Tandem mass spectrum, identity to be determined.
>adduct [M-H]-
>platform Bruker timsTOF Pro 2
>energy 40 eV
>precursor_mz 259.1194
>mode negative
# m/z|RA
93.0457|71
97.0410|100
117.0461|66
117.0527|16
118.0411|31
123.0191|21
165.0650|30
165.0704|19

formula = C13H16N4O2
groups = amide; pyridine; pyrimidine
smiles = CC(C)NC(=O)CNc1cc(=O)n2ccccc2n1
